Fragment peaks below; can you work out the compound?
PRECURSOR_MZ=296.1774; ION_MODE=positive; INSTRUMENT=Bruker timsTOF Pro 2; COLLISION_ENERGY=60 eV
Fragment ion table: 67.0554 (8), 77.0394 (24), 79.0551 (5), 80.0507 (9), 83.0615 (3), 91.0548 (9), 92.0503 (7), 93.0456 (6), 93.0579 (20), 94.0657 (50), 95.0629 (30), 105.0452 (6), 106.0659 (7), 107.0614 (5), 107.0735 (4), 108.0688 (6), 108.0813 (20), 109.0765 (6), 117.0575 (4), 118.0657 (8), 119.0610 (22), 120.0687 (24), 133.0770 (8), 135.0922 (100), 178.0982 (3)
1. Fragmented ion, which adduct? [M+H]+
2. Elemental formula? C15H22FN3O2
3. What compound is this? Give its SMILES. FCC1(C(=O)NC2CCCc3nn(C)cc32)CCOCC1
